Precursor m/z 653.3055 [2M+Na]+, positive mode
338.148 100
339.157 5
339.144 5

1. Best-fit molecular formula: C17H21N3O3
2. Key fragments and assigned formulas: 338.148 C17H21N3NaO3+
3. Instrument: Bruker timsTOF Pro 2
4. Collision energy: 40 eV
5. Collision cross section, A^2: 253.7
